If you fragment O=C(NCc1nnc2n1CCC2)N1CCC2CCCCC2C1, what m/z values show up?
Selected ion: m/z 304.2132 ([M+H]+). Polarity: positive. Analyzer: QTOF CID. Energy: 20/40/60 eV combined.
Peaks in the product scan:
- >30%: 165.0779 [C7H9N4O+]; 122.0721 [C6H8N3+]; 140.1442 [C9H18N+]
- 5-30%: 304.2133 [C16H26N5O+]; 81.0703 [C6H9+]
Ion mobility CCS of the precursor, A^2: 179.3
